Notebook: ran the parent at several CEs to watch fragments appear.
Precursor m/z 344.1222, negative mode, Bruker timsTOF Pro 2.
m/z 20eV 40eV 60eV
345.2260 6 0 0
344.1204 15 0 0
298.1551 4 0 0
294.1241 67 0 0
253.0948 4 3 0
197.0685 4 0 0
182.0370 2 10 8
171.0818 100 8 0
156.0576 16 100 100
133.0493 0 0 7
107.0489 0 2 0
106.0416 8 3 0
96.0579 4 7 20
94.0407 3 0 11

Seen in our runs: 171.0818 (C12H11O-) tops the low-energy scan, 156.0576 (C6H7FN3O-) tops the high-energy scan.
Question: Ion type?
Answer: [M-H]-
Question: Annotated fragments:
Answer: 294.1241 C17H16N3O2-, 171.0818 C12H11O-, 156.0576 C6H7FN3O-, 94.0407 C4H4N3-
Question: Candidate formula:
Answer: C18H17F2N3O2
Question: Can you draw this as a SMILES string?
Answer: COc1ccc2cccc(CC(=O)NCc3nccn3C(F)F)c2c1
